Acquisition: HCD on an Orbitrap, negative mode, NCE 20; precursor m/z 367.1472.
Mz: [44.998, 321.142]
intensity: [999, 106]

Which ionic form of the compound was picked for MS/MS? [M+HCOO]-
Give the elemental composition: C17H20F2N2O2
Can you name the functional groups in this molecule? amide; benzene ring
Proposed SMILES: C1CC(F)(F)CCC1C(=O)N1CCCc2c(C(N)=O)cccc21
